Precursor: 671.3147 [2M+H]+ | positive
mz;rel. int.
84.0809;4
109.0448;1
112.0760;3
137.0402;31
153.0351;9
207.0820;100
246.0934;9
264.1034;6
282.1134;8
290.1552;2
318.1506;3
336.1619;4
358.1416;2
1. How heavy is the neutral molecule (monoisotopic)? 335.1533
2. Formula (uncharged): C18H22FNO4
3. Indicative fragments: 84.0809 = tetrahydropyridinium (piperidine type)
4. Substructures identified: carboxylic acid; amide; benzene ring; piperidine; aryl fluoride
5. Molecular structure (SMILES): O=C(O)C1CCCN(C(=O)c2ccc(F)c(COCC3CC3)c2)C1
6. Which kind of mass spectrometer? Bruker timsTOF Pro 2
7. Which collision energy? 60 eV
8. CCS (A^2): 246.7
